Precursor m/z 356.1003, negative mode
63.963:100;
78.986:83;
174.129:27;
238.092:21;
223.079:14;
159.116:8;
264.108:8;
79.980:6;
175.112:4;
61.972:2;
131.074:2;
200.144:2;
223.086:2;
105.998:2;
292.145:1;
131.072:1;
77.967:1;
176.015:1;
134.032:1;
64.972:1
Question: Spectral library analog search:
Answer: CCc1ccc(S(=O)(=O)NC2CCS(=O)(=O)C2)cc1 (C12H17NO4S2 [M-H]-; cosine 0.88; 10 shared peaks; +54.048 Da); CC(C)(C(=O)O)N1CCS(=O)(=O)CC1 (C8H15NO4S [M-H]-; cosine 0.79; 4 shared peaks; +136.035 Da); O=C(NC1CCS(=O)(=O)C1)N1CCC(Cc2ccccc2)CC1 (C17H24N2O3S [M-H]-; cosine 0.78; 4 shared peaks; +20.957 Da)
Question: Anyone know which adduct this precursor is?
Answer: [M-H]-
Question: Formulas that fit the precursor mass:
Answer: C14H23ClF2NO3P (+1.0 ppm), C16H23NO4S2 (+2.0 ppm), C11H16ClF4N7 (-4.5 ppm), C13H25Cl2N3O2S (+8.7 ppm), C12H25FN3O2PS2 (-9.5 ppm); 94 CHNOPSFCl formulas within 10 ppm
Question: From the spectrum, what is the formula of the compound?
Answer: C16H23NO4S2
Question: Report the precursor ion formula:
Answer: C16H22NO4S2-
Question: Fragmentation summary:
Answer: 238.092 C12H16NO2S-, 223.079 C12H15O2S-, 159.116 C12H15-, 78.986 CH3O2S-, 63.963 O2S-
Question: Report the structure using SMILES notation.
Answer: c1cc(C2CCCCC2)ccc1S(=O)(=O)NC1CCS(=O)(=O)C1
Question: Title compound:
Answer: 4-cyclohexyl-N-(1,1-dioxo-1lambda6-thiolan-3-yl)benzene-1-sulfonamide
Question: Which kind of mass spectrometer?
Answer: Bruker timsTOF Pro 2
Question: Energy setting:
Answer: 60 eV
Question: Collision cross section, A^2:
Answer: 191.3
